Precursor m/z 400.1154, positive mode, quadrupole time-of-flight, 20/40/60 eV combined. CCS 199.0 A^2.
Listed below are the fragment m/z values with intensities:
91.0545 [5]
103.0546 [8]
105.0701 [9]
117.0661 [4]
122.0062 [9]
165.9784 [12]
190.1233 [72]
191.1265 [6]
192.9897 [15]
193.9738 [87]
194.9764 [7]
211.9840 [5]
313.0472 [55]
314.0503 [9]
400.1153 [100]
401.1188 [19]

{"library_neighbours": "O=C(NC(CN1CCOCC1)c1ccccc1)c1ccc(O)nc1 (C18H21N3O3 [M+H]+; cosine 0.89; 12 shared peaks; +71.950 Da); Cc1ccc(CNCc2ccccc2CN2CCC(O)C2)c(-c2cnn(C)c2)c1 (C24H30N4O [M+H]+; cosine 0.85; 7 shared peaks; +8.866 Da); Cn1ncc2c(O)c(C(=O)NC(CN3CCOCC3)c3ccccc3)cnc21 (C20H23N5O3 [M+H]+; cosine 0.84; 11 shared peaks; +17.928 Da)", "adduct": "[M+H]+", "candidate_formulas": "C20H21N3O2S2 (+1.5 ppm), C10H25ClF2N5O3PS (+2.2 ppm), C14H23F2N3O4S2 (-4.2 ppm), C19H18ClN5O3 (-4.2 ppm), C11H16F3N7O6 (-8.2 ppm); 168 CHNOPSFCl formulas within 10 ppm", "formula": "C20H21N3O2S2", "neutral_losses": "C4H9NO (morpholine) to 313.0472", "diagnostic_ions": "91.0545 = benzyl/tropylium", "rdbe": "12", "smiles": "O1CCN(CC(NC(=O)c2csc(-c3ccsc3)n2)c2ccccc2)CC1"}
